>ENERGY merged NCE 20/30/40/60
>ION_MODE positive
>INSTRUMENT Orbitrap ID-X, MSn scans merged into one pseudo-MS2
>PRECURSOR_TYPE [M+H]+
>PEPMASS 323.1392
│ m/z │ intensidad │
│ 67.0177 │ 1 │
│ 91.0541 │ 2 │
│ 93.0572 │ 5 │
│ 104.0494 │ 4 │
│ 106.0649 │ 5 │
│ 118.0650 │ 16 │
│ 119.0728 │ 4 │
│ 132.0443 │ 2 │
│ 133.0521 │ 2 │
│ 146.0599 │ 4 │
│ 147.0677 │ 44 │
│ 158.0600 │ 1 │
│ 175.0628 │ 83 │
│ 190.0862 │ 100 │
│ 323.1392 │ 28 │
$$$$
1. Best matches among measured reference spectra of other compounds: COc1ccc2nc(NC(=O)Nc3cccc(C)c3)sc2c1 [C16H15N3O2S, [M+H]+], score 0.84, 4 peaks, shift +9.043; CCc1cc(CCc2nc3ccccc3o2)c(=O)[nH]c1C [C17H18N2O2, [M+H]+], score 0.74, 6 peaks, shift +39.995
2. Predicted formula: C19H18N2O3
3. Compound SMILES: COc1cccc2c(=O)cc(C)n(CC(=O)Nc3ccccc3)c12
